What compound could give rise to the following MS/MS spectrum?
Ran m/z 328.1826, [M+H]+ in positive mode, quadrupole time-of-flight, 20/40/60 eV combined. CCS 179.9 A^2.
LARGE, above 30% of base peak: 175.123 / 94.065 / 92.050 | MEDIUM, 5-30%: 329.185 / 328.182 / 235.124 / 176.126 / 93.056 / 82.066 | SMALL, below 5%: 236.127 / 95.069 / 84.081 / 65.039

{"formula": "C19H22FN3O", "smiles": "Cc1ccc(NC(=O)C2CCCCN2Cc2cccnc2)c(F)c1"}
